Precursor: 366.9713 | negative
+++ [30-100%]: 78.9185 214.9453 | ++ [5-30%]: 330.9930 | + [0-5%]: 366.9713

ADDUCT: [M+Cl]-
FORMULA: C11H13BrN2O5
FRAGMENTS: 330.9930 C11H12BrN2O5-; 214.9453 C6H4BrN2O2-; 78.9185 Br-
NEUTRAL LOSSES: ClH (hydrogen chloride) to 330.9930
CLASS: Nucleosides, nucleotides, and analogues > Pyrimidine nucleosides > Pyrimidine 2-deoxyribonucleosides
SMILES: O=c1[nH]c(=O)n(C2CC(O)C(CO)O2)cc1C=CBr
NAME: Brivudine
INSTRUMENT: Orbitrap ID-X, MSn scans merged into one pseudo-MS2
COLLISION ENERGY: merged NCE 15/20/40/60
